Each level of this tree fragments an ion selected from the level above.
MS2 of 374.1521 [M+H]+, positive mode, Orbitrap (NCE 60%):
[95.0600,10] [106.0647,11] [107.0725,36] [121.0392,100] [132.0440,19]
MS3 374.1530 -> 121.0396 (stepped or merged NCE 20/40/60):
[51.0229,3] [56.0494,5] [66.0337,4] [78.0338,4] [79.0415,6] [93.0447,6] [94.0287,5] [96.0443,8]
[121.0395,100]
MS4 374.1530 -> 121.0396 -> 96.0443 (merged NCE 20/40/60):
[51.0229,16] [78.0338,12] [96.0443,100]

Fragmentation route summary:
C19H24N3O3S+ -(C13H19NO2S)-> C6H5N2O+
- Neutral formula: C19H23N3O3S
- Annotation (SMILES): O=C(Nc1cccnc1)Nc1cccc(CS(=O)(=O)C2CCCCC2)c1
